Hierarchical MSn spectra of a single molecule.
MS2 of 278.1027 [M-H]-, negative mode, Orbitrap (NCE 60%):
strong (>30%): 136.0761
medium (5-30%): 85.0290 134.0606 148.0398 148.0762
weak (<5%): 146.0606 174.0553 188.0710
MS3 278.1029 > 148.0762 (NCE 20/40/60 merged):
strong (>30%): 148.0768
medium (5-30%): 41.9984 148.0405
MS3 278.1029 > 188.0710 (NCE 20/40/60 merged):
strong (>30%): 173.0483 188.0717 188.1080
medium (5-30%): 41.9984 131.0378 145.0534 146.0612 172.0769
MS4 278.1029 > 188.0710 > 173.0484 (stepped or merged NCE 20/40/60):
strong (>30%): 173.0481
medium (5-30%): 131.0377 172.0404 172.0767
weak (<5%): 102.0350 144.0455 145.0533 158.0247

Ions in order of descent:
C14H16NO5- -(C5H6O4)-> C9H10NO-
C14H16NO5- -(C3H6O3)-> C11H10NO2- -(CH3)-> C10H7NO2-
FORMULA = C14H17NO5
SMILES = Cc1ccc(NC(=O)C2CCC(C(=O)O)O2)c(C)c1O
